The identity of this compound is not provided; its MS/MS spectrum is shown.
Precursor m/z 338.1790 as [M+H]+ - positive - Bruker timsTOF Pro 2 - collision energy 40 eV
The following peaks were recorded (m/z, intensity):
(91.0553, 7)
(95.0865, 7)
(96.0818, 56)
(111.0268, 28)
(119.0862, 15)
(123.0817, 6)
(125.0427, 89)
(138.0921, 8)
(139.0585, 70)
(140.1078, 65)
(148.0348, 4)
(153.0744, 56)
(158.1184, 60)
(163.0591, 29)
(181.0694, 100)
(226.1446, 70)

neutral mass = 337.1712
precursor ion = C18H28NO3S+
fragments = 226.1446 C12H20NO3+; 181.0694 C10H13OS+; 158.1184 C8H16NO2+; 153.0744 C9H13S+; 140.1078 C8H14NO+; 139.0585 C8H11S+; 125.0427 C7H9S+; 96.0818 C6H10N+
formula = C18H27NO3S
rdbe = 6
groups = carboxylic acid; amide; piperidine; thiophene
smiles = Cc1cc(CCCC(=O)N2CCCC(CCC(=O)O)C2)c(C)s1
